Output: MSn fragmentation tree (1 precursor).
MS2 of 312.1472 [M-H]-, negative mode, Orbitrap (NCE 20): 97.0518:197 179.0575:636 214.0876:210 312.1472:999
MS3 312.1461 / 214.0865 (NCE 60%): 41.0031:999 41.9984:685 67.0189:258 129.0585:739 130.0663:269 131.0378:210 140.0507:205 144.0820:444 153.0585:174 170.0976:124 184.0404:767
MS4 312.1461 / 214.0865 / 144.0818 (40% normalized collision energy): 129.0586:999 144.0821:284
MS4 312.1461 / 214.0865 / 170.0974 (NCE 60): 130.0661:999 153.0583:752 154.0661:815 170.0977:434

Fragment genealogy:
C16H18N5O2-, minus C3H6N4 gives C13H12NO2-, minus C3H2O2 gives C10H10N-
C16H18N5O2-, minus C3H6N4 gives C13H12NO2-, minus CO2 gives C12H12N-
Formula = C16H19N5O2
Smiles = CCc1ccccc1N1CC(C(=O)Nc2n[nH]c(C)n2)CC1=O
